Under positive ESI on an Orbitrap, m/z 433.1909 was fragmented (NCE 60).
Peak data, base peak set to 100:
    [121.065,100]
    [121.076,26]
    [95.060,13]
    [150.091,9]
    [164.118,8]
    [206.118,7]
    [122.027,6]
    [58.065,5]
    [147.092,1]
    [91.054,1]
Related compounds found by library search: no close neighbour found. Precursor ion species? [M+H]+. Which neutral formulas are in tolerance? C20H36Cl2F2OS (+1.0 ppm), C21H28N4O4S (+1.2 ppm), C12H29ClN8O7 (-2.7 ppm), C22H21FN8O (+3.2 ppm); 86 CHNOPSFCl formulas within 5 ppm. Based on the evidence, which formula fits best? C21H28N4O4S. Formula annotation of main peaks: 206.118 C12H16NO2+; 164.118 C9H14N3+; 150.091 C9H12NO+; 122.027 C3H8NO2S+; 121.076 C7H9N2+; 121.065 C8H9O+; 95.060 C5H7N2+; 58.065 C3H8N+. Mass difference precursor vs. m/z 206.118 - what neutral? C9H13N3O2S. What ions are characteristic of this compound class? 121.065 = methoxybenzyl. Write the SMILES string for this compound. COc1ccc(CC(=O)NCCCS(=O)(=O)N2CCN(c3ccccn3)CC2)cc1.
